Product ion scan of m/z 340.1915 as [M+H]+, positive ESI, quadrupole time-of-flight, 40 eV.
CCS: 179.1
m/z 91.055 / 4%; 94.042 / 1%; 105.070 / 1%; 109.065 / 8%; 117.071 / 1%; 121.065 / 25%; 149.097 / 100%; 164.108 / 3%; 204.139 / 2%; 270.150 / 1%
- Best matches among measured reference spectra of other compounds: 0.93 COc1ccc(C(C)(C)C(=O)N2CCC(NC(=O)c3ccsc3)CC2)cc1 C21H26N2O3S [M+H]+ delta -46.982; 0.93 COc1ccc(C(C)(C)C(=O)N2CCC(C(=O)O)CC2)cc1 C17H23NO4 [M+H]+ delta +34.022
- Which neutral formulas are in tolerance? C12H27FN5O3P (+2.0 ppm), C21H25NO3 (+2.3 ppm), C14H30NO6P (+9.3 ppm); 31 CHNOPSFCl formulas within 10 ppm
- What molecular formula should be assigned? C21H25NO3
- Major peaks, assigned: 149.097 C10H13O+, 121.065 C8H9O+, 109.065 C7H9O+, 91.055 C7H7+
- Which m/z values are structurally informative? 91.055 = benzyl/tropylium
- Anyone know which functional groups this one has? amide; methoxy; benzene ring; morpholine
- Write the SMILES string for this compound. COc1ccc(C(C)(C)C(=O)N2CCOC(c3ccccc3)C2)cc1
